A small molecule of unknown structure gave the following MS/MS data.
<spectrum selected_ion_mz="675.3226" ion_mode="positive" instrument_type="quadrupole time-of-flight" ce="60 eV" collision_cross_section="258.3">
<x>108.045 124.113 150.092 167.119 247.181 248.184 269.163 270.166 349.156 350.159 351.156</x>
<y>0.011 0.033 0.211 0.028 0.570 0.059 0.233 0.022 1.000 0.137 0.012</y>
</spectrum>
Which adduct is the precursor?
[2M+Na]+
Elemental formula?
C16H26N2O3S
Report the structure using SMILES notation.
Cc1c(C(=O)NC2CCCCC2S(C)(=O)=O)ccn1C(C)C
